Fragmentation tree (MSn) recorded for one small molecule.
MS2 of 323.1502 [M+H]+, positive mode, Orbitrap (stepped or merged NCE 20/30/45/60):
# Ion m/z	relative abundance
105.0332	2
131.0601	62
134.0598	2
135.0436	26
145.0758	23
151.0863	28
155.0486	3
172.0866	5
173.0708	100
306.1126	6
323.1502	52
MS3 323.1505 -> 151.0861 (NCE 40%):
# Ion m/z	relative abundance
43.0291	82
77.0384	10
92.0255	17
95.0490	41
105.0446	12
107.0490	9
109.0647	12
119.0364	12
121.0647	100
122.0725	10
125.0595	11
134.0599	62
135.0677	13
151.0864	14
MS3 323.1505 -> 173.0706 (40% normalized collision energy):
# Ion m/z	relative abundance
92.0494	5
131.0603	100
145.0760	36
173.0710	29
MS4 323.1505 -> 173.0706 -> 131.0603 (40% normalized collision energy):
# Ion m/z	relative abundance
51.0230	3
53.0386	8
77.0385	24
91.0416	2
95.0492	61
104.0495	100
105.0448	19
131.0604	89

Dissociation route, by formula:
C18H19N4O2+ -(C10H8N2O)-> C8H11N2O+
C18H19N4O2+ -(C8H10N2O)-> C10H9N2O+ -(C2H2O)-> C8H7N2+
Write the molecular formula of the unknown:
C18H18N4O2
What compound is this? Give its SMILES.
c1cc(OC)ccc1C=NNC(=O)CCc1nc2ccccc2[nH]1
